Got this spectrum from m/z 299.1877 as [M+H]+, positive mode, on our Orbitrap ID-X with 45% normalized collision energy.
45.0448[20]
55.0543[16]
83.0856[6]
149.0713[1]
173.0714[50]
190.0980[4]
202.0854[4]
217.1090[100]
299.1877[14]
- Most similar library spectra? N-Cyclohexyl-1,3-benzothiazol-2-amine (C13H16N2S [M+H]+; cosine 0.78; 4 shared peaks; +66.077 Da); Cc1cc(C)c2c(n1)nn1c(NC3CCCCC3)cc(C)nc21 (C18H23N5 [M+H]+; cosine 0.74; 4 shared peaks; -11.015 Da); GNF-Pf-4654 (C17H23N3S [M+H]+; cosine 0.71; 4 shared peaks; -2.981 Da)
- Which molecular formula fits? C17H22N4O
- What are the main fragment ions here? 217.1090 C11H13N4O+; 202.0854 C10H10N4O+; 83.0856 C6H11+; 55.0543 C4H7+
- Identity: VUT-MK142
- Proposed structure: COc1ccc(Nc2cc(NC3CCCCC3)ncn2)cc1
